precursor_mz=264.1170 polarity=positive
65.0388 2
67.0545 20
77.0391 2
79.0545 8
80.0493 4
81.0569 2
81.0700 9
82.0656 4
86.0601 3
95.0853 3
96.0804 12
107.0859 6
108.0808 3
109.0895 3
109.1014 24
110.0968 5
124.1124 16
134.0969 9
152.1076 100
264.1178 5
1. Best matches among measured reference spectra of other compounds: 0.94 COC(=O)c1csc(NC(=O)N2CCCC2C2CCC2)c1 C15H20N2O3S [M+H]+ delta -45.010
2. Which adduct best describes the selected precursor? [M+H-CH3OH]+
3. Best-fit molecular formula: C14H21N3O2S
4. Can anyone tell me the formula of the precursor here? C13H18N3OS+
5. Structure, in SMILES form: COCc1csc(NC(=O)N2CCCC2C2CCC2)n1
6. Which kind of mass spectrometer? Bruker timsTOF Pro 2
7. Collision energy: 20/40/60 eV combined
8. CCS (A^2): 158.7
